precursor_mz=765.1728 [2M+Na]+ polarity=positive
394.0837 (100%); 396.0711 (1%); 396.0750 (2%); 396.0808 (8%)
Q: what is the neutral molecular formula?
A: C16H16F3N3O2S
Q: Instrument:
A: Bruker timsTOF Pro 2
Q: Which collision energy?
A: 20 eV
Q: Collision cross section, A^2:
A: 264.4
